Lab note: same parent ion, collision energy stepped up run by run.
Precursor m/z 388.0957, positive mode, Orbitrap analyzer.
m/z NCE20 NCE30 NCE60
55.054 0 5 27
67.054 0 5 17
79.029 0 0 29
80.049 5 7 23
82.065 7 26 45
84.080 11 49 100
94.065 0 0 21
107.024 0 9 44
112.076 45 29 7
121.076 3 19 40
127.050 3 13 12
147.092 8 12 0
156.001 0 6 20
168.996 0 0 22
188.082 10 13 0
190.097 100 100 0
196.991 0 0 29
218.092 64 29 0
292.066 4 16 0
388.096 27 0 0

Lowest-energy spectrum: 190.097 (C10H12N3O+) on top. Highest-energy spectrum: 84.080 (C5H10N+) on top.
- What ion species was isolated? [M+H]+
- List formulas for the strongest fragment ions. 218.092 C11H12N3O2+, 196.991 C8H3ClFN2O+, 190.097 C10H12N3O+, 188.082 C10H10N3O+, 168.996 C7H3ClFN2+, 147.092 C9H11N2+, 121.076 C7H9N2+, 107.024 C5H3N2O+
- Which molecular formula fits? C18H15ClFN5O2
- Write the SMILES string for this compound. Cc1nc(C#N)c(N2CCC(c3nc(-c4ccc(Cl)cc4F)no3)CC2)o1
